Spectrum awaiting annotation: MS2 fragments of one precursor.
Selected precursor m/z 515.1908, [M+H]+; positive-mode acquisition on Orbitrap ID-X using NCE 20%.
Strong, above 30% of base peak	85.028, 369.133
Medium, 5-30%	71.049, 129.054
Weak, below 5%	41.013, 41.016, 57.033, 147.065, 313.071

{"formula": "C27H30O10", "class": "Flavonoids / Flavonoid glycosides", "smiles": "COc1ccc(-c2oc3c(CC=C(C)C)c(O)cc(O)c3c(=O)c2OC2OC(C)C(O)C(O)C2O)cc1", "name": "Baohuoside I", "main_genus": "Epimedium"}
